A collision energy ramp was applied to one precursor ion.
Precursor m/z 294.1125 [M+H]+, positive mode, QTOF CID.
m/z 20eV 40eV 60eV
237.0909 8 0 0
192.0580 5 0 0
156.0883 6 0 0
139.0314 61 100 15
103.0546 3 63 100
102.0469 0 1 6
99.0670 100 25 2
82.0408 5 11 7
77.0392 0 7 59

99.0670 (C3H7N4+) rules the low-energy spectrum, and 103.0546 (C8H7+) rules the high-energy one.
Elemental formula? C13H16ClN5O
Can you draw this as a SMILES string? CNC(=O)NCc1cn(C(C)c2ccc(Cl)cc2)nn1
